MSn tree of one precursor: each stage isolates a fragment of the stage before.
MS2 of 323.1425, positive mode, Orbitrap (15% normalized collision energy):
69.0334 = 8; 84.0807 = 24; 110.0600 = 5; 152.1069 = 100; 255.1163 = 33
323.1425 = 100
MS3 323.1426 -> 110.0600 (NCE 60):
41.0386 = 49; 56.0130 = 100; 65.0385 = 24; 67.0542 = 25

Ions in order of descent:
C16H23N2O3S+ -(C10H15NO2S)-> C6H8NO+
{"adduct": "[M+H]+", "formula": "C16H22N2O3S", "smiles": "Cc1ccccc1S(=O)(=O)NC1CCN(C(=O)C2CC2)CC1"}
